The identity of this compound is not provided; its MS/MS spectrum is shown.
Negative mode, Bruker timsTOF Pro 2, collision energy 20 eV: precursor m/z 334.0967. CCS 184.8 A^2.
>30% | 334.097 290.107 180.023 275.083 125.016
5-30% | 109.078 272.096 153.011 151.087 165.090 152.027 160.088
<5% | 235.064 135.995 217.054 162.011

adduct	[M-H]-
formula	C16H18ClN3O3
smiles	CCc1cc(C(=O)N(CC(=O)O)Cc2ccc(Cl)cc2)n(C)n1
